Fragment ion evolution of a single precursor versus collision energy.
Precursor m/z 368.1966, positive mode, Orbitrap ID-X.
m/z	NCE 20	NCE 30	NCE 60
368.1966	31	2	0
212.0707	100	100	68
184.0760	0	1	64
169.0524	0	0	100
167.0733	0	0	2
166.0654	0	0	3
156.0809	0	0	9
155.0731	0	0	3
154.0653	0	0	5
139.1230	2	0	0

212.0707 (C13H10NO2+) is most intense at low collision energy but is overtaken by 169.0524 (C11H7NO+) at high collision energy.
- Which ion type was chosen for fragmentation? [M+H]+
- Fragment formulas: 212.0707 C13H10NO2+; 184.0760 C12H10NO+; 169.0524 C11H7NO+
- Determine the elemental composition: C21H25N3O3
- Compound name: N-{1-[4-methoxy-3-(pyridin-2-yl)benzoyl]piperidin-4-yl}-N-methylacetamide
- SMILES: COc1ccc(C(=O)N2CCC(N(C)C(C)=O)CC2)cc1-c1ccccn1
